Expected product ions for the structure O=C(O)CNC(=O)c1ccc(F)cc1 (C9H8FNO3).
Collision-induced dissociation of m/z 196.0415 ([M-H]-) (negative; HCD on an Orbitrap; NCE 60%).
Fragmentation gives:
big peaks (above 30% of base peak)	95.030
mid-size peaks (5-30%)	75.023, 93.034
small peaks (below 5%)	41.998, 103.018, 123.025, 139.019
